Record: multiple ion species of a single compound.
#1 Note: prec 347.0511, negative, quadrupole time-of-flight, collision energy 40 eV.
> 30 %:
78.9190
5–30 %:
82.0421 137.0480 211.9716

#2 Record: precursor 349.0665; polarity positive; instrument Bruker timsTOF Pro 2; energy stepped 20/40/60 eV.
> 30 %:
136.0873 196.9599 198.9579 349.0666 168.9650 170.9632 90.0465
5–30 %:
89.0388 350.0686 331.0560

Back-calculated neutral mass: 348.0584 from 347.0511 as [M-H]-; 348.0592 from 349.0665 as [M+H]+.
FORMULA: C15H17BrN4O
FRAGMENTS: from the [M-H]- precursor, 211.9716 C8H7BrNO-, 137.0480 C5H5N4O-, 82.0421 C3H4N3-, 78.9190 Br-
SMILES: Cc1c(Br)cccc1C(=O)NCCc1nncn1C1CC1
NAME: 3-bromo-N-[2-(4-cyclopropyl-4H-1,2,4-triazol-3-yl)ethyl]-2-methylbenzamide
